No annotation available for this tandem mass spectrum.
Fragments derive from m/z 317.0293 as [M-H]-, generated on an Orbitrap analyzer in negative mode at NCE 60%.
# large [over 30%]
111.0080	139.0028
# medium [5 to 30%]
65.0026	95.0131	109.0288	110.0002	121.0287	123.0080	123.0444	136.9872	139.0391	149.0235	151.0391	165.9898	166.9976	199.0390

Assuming [M-H]-, what neutral mass results? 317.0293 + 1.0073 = 318.0366 Da.
Against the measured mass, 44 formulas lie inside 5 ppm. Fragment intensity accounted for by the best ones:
C9H11N4O7P +0.1 ppm, 100%
C10H11ClN4O6 -0.4 ppm, 100%
C11H14F4O2S2 -1.8 ppm, 100%
C13H12F2O5S -2.4 ppm, 100%
C15H10O8 -3.1 ppm, 100%
Fragment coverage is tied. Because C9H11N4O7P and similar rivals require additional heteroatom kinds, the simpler C15H10O8 is chosen (-3.1 ppm; RDBE 11).
Fragment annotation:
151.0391 C8H7O3-, loss of C7H2O5
149.0235 C8H5O3-, loss of C7H4O5
109.0288 C6H5O2-, loss of C9H4O6
NP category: Shikimates and Phenylpropanoids / Flavonoids
Reported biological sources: Haldina cordifolia, Rhodiola rosea, Millettia zechiana, Lotus corniculatus, among others
The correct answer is Gossypetin, C15H10O8, SMILES c1(=O)c(O)c(-c2ccc(O)c(O)c2)oc2c(O)c(O)cc(O)c12.
